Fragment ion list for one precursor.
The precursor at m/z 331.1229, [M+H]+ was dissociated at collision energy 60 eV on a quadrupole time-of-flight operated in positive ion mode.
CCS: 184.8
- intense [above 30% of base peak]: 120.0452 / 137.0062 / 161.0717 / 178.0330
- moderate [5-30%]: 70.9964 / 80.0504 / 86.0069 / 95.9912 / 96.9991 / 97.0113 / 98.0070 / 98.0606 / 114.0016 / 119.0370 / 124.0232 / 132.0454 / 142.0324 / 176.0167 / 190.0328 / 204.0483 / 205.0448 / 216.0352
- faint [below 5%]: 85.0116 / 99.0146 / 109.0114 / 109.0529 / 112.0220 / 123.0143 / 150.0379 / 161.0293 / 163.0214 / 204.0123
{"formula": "C16H18N4O2S", "smiles": "C(CO)n1cc(-c2csc(-c3ccc(OCCC)cc3)n2)nn1"}
